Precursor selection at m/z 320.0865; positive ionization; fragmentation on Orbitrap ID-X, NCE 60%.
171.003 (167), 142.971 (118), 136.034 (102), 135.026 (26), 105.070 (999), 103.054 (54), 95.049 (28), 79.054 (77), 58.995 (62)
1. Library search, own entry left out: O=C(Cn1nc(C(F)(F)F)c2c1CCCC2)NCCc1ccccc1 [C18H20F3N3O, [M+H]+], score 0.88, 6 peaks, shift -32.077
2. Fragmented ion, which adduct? [M+H]+
3. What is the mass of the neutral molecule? 319.0798
4. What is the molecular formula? C17H18ClNOS
5. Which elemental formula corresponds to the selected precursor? C17H19ClNOS+
6. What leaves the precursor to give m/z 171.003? C9H11NO
7. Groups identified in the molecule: amide; thioether; benzene ring; aryl chloride
8. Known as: 2-[(4-chlorophenyl)sulfanyl]-N-(1-phenylethyl)propanamide
9. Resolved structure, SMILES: CC(Sc1ccc(Cl)cc1)C(=O)NC(C)c1ccccc1
